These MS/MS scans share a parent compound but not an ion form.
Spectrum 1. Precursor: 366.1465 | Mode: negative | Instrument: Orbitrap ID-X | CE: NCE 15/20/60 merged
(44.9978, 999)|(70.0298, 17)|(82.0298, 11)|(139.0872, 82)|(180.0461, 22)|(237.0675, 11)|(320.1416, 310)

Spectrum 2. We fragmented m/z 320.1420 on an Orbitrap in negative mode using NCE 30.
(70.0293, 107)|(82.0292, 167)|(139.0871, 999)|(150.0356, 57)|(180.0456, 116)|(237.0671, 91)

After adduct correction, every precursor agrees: 321.1483 from 366.1465 as [M+HCOO]-; 321.1493 from 320.1420 as [M-H]-.
{"formula": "C16H20FN3O3", "fragments": "from the [M-H]- precursor, 150.0356 C8H5FNO-; 139.0871 C7H11N2O-; 82.0292 C4H4NO-; 70.0293 C3H4NO-", "smiles": "COc1cc(F)cc(CNC(=O)N2CCN(C3CC3)C(=O)C2)c1", "name": "4-cyclopropyl-N-[(3-fluoro-5-methoxyphenyl)methyl]-3-oxopiperazine-1-carboxamide"}
